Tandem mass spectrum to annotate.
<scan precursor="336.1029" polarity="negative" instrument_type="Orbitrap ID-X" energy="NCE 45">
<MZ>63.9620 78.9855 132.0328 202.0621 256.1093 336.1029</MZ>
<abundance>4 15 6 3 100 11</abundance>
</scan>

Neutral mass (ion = [M-H]-): 336.1029 + 1.0073 = 337.1102 Da.
5 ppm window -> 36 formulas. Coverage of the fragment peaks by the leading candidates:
C15H19N3O4S +1.6 ppm, 100%
C12H20FN3O5S -1.8 ppm, 97%
C11H23F3NO3PS +4.0 ppm, 100%
C9H20N7O3PS +4.7 ppm, 100%
Candidate C15H19N3O4S preferred (+1.6 ppm, RDBE 8); candidates such as C9H20N7O3PS achieve the same coverage only with more heteroatom kinds.
The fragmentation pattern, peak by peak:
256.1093 C14H14N3O2-, loss of CH4O2S
202.0621 C10H8N3O2-, loss of C5H10O2S
132.0328 C7H4N2O-, loss of C8H14NO3S
78.9855 CH3O2S-, loss of C14H15N3O2
63.9620 O2S-, loss of C15H18N3O2
Likely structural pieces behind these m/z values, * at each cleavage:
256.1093 *C1CCCN(C(=O)c2ccc3[nH]c(=O)[nH]c3c2)CC1
132.0328 *c1ccc2[nH]c(=O)[nH]c2c1
78.9855 *S(C)(=O)=O
This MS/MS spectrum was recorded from CS(=O)(=O)C1CCCN(C(=O)c2ccc3[nH]c(=O)[nH]c3c2)CC1, which has the formula C15H19N3O4S.
